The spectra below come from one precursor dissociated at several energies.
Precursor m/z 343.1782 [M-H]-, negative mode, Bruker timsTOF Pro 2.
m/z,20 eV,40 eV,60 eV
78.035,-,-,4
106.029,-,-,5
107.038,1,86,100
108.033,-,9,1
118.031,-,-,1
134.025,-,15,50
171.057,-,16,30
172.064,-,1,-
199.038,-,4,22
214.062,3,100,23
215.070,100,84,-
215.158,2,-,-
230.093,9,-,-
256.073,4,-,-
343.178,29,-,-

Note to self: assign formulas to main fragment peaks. 214.062 C11H8N3O2-, 171.057 C10H7N2O-, 134.025 C7H4NO2-. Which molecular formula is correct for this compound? C18H24N4O3. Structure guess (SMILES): CC(C)C(C)NC(=O)COc1ccc(NC(=O)c2cnn(C)c2)cc1. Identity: 1-methyl-N-(4-{[(3-methylbutan-2-yl)carbamoyl]methoxy}phenyl)-1H-pyrazole-4-carboxamide.
